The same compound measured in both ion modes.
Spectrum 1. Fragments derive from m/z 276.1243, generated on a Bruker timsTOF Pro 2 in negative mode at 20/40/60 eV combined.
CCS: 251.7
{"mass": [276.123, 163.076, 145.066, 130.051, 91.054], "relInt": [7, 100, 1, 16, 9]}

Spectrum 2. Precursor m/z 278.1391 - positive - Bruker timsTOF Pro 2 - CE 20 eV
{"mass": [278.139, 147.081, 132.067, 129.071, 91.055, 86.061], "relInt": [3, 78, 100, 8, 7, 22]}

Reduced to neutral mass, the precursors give 277.1316 from 276.1243 as [M-H]-; 277.1318 from 278.1391 as [M+H]+.
{"formula": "C15H19NO4", "fragments": "from the [M-H]- precursor, 130.051 C5H8NO3-; 91.054 C7H7-", "name": "4-(4-phenylbutanoyl)morpholine-3-carboxylic acid", "smiles": "C1CN(C(=O)CCCc2ccccc2)C(C(=O)O)CO1"}
